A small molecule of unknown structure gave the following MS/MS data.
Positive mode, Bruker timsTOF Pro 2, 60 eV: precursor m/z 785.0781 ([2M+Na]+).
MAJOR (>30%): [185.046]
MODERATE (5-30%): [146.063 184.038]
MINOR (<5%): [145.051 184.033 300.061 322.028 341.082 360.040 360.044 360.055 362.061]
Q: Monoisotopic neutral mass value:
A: 381.0453
Q: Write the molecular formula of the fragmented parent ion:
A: C30H30N6NaO10S4+
Q: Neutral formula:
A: C15H15N3O5S2
Q: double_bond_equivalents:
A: 10
Q: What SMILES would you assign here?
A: CC(=O)Nc1nc(C)c(S(=O)(=O)N2CCc3cccc(C(=O)O)c32)s1
